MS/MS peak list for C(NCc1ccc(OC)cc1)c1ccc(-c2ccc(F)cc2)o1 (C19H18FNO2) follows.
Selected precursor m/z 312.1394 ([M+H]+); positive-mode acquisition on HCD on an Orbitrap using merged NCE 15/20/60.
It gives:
121.0646 3 C8H9O+
123.0240 8
145.0646 7 C10H9O+
146.0524 15 C10H7F+
147.0603 8 C10H8F+
175.0554 100 C11H8FO+
